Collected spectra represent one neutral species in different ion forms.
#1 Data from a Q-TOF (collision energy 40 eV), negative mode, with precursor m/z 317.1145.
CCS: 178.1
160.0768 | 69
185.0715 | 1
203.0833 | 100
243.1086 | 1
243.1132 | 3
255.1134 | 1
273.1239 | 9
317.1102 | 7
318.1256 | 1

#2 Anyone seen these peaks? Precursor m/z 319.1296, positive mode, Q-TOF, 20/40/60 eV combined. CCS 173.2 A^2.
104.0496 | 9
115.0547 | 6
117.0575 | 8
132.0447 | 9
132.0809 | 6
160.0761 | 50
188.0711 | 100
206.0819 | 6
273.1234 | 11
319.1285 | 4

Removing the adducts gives 318.1218 from 317.1145 as [M-H]-, 318.1223 from 319.1296 as [M+H]+.
Formula	C16H18N2O5
Fragments	from the [M+H]+ precursor, 273.1234 C15H17N2O3+; 188.0711 C11H10NO2+; 160.0761 C10H10NO+; 132.0447 C8H6NO+; 104.0496 C7H6N+
Smiles	C1COC(C(=O)O)C1NC(=O)c1cccc(N2CCCC2=O)c1
